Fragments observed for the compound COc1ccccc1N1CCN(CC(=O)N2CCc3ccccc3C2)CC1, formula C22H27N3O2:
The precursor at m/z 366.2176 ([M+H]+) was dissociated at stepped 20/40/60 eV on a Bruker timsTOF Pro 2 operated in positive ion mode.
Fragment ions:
major, above 30% of base peak | 366.218 [C22H28N3O2+], 205.134 [C12H17N2O+], 190.111 [C11H14N2O+]
moderate, 5-30% | 177.103 [C10H13N2O+], 175.087 [C10H11N2O+], 162.092 [C10H12NO+], 146.090, 134.060 [C8H8NO+], 70.065 [C4H8N+]
minor, below 5% | 189.103 [C11H13N2O+], 174.092 [C11H12NO+], 150.092 [C9H12NO+], 148.076 [C9H10NO+], 121.065 [C8H9O+], 120.045 [C7H6NO+], 107.049 [C7H7O+], 106.065 [C7H8N+], 98.084 [C5H10N2+], 82.065 [C5H8N+]
Ion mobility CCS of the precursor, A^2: 195.8
